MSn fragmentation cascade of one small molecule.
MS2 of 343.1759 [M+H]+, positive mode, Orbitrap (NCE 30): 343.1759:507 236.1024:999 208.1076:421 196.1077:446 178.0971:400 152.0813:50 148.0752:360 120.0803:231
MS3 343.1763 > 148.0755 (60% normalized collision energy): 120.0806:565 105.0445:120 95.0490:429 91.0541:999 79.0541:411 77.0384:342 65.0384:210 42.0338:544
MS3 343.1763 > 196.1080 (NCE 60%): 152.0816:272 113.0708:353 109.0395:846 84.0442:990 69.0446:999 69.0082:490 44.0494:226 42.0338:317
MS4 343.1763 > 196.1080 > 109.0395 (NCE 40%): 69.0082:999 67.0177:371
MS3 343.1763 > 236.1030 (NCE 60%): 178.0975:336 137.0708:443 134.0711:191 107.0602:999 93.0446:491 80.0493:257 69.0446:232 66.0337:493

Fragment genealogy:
C18H23N4O3+ -(C9H13N3O2)-> C9H10NO+
C18H23N4O3+ -(C9H9NO)-> C9H14N3O2+ -(C4H9NO)-> C5H5N2O+
C18H23N4O3+ -(C7H9N)-> C11H14N3O3+
Give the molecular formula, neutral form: C18H22N4O3. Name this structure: N-METHYL-2-[4-METHYL-2-(MORPHOLIN-4-YL)-6-OXO-1,6-DIHYDROPYRIMIDIN-1-YL]-N-PHENYLACETAMIDE. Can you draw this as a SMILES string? c1ccccc1N(C)C(=O)Cn1c(N2CCOCC2)nc(C)cc1=O.
